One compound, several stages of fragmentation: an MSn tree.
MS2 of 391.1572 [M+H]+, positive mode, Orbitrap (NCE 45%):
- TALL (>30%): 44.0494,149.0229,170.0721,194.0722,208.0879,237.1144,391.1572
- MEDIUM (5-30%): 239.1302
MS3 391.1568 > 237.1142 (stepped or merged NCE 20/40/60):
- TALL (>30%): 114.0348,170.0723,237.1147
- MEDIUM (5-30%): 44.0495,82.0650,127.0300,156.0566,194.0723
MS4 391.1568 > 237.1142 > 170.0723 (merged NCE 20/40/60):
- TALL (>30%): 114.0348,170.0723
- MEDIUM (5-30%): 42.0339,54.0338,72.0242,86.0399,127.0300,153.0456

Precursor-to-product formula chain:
C19H21F2N4O3+ -(C8H7FO2)-> C11H14FN4O+ -(C4H5N)-> C7H9FN3O+
Give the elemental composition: C19H20F2N4O3. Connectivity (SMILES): Cc1nc(N2CC3CN(C(=O)COc4ccccc4F)CC3C2)[nH]c(=O)c1F.
